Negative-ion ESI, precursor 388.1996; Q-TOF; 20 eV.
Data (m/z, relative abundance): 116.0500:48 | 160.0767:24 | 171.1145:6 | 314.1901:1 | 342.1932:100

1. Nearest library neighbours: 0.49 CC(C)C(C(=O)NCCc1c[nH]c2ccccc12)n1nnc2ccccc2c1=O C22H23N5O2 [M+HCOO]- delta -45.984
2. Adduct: [M+HCOO]-
3. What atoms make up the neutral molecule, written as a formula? C18H25N5O2
4. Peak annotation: 342.1932 C18H24N5O2-; 171.1145 C8H15N2O2-
5. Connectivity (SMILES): CCC1(CO)CCCN1C(=O)NC(C)c1cn(-c2ccccc2)nn1
